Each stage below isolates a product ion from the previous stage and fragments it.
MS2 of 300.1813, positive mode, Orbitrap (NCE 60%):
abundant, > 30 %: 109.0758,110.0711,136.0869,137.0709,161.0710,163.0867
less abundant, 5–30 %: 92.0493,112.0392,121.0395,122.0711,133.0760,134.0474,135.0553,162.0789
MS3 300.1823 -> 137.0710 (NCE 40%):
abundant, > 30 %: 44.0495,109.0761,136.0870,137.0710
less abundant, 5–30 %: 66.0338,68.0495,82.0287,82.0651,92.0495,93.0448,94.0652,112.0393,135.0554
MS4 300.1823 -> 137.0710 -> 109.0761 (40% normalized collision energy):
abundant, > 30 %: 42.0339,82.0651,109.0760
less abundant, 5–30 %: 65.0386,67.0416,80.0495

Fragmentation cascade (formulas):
C16H22N5O+ -(C9H13N3)-> C7H9N2O+ -(CO)-> C6H9N2+
1. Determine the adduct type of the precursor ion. [M+H]+
2. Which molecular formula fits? C16H21N5O
3. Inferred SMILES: CCOc1cccnc1N1CCN(c2cc(C)ncn2)CC1
